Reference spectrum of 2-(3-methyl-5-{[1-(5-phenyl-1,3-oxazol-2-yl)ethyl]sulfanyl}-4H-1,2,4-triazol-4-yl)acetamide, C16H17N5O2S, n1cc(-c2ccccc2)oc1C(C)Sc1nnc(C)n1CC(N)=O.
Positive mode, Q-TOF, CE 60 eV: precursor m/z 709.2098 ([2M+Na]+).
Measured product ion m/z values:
faint (≤ 5 %): 178.006
moderate (5–30 %): 115.055,117.069
intense (> 30 %): 172.076,195.032
